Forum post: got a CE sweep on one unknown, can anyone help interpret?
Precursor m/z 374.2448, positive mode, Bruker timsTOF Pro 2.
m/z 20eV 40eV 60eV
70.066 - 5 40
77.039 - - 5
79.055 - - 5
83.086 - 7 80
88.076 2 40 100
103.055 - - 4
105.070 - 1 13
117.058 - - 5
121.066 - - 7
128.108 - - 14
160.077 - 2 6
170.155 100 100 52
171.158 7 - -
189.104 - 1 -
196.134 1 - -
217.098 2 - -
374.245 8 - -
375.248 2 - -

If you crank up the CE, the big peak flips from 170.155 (C10H20NO+) to 88.076 (C4H10NO+).
{"adduct": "[M+H]+", "formula": "C21H31N3O3", "smiles": "Cc1cc(C)cc(OCc2noc(CN(CC(C)O)C3CCCCC3)n2)c1"}
